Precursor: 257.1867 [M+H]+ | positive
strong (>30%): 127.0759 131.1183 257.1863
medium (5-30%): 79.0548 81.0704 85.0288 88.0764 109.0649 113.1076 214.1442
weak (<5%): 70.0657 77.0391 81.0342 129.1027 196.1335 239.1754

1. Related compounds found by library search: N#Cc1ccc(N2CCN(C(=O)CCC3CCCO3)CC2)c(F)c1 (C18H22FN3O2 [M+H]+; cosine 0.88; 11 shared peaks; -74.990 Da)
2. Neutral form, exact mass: 256.1787
3. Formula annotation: C13H24N2O3
4. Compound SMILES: O=C(CCC1CCCO1)N1CCN(CCO)CC1
5. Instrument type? Bruker timsTOF Pro 2
6. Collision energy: stepped 20/40/60 eV
7. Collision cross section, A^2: 159.4
